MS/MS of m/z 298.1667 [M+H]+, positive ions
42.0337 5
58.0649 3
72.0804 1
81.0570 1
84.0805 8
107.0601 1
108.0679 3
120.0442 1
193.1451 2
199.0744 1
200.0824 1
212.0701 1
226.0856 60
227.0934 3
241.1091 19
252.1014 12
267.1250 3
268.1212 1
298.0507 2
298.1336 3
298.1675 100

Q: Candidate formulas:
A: C16H19N5O (+1.6 ppm), C12H24FNO6 (+2.2 ppm), C13H20FN5O2 (-2.3 ppm), C8H23N7O3S (+3.8 ppm), C15H24ClN3O (-4.6 ppm); 9 CHNOPSFCl formulas within 5 ppm
Q: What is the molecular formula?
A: C16H19N5O
Q: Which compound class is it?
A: Amines
Q: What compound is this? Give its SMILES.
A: c1c(N2CCN(C)CC2)nnc2c1N(C)c1ccccc1O2
Q: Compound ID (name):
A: Pipofezine
Q: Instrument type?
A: Orbitrap ID-X
Q: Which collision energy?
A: NCE 15/20/45/60 merged
